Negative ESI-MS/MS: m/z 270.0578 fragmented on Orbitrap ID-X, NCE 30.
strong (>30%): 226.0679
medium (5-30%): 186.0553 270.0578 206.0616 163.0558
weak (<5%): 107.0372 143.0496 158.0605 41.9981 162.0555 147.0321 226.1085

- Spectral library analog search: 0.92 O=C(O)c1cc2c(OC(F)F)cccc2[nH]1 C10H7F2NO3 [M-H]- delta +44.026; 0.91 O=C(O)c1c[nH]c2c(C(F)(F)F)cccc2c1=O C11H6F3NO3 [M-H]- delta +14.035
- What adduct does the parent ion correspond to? [M-H]-
- What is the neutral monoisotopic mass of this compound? 271.0656
- Best-fit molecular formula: C12H11F2NO4
- Elemental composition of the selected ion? C12H10F2NO4-
- Peak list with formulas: 226.0679 C11H10F2NO2-, 206.0616 C11H9FNO2-, 186.0553 C11H8NO2-, 107.0372 C6H5NO-
- Identify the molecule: 5-(3,3-difluorocyclobutaneamido)-2-hydroxybenzoic acid
- What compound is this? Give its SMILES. O=C(O)c1cc(NC(=O)C2CC(F)(F)C2)ccc1O
